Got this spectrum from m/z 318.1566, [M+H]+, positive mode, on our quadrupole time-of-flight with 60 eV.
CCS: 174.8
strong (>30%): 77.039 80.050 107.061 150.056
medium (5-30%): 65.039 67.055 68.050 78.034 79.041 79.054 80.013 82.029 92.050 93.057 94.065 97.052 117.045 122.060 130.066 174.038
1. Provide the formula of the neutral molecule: C15H19N5O3
2. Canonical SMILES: COC1CN(C(=O)c2noc3c2CCCC3)CC1c1c[nH]nn1
3. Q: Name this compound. 3-[(3S,4S)-3-methoxy-4-(1H-1,2,3-triazol-4-yl)pyrrolidine-1-carbonyl]-4,5,6,7-tetrahydro-1,2-benzoxazole
